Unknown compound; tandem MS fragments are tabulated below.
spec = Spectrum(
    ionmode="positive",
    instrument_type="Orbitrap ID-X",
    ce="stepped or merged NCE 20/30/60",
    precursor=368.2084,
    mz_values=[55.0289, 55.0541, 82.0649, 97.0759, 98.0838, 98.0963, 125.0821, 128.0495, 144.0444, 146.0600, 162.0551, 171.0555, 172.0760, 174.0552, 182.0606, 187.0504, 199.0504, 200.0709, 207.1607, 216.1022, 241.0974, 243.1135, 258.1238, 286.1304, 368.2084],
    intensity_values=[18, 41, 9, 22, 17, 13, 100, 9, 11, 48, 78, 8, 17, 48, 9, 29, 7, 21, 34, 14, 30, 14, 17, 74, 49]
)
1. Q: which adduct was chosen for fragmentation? [M+H]+
2. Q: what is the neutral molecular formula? C20H25N5O2
3. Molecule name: 3,4-Dehydro Cilostazol
4. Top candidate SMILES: O=c1ccc2cc(OCCCCc3nnnn3C3CCCCC3)ccc2[nH]1
